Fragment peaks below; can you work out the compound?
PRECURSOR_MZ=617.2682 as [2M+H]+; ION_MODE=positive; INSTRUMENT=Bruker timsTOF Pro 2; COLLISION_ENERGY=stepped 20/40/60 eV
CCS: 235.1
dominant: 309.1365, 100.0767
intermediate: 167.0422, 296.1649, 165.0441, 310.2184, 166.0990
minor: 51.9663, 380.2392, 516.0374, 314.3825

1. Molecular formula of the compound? C16H21ClN2O2
2. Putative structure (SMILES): COC1CNC(C(=O)NC2CCCc3ccc(Cl)cc32)C1
